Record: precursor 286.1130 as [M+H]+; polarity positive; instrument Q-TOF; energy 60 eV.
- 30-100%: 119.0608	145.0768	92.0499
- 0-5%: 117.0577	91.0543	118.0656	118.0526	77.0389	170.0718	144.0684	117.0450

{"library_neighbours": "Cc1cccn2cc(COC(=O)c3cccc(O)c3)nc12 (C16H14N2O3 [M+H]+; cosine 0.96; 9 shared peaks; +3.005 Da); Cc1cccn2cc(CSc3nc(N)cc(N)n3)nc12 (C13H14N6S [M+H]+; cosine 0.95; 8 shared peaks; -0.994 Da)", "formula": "C14H15N5S", "smiles": "Cc1cc(N)nc(SCc2cn3cccc(C)c3n2)n1"}
